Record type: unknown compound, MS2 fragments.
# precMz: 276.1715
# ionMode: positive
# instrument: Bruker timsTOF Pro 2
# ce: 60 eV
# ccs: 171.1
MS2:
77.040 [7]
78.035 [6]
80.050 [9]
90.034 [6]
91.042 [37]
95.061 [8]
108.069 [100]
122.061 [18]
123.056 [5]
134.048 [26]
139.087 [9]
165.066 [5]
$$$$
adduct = [M+H]+
formula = C15H21N3O2
smiles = C1CC1C1(CNC(=O)Nc2cc(COC)ccn2)CC1
